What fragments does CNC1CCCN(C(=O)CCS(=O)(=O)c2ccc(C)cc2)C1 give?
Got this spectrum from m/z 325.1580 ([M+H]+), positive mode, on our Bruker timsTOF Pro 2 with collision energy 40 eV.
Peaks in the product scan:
large [>30%]: 84.081 [C5H10N+], 138.092 [C8H12NO+], 139.022 [C7H7OS+]. medium [5-30%]: 111.027 [C6H7S+], 169.135 [C9H17N2O+]. small [<5%]: 211.043 [C10H11O3S+].
Ion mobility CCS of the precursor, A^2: 173.2
